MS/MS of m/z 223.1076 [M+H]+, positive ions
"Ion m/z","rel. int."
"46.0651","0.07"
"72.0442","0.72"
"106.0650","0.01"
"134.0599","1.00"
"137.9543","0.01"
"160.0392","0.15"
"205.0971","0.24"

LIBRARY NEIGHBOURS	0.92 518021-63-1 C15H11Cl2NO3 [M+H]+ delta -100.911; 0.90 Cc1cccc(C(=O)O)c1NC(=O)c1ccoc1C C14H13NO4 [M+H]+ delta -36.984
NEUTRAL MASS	222.1004
FORMULA	C11H14N2O3
NEUTRAL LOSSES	H2O (water) to 205.0971
SMILES	Cc1ccc(NC(=O)N(C)C)c(C(=O)O)c1
INSTRUMENT	Orbitrap ID-X
COLLISION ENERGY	NCE 20%
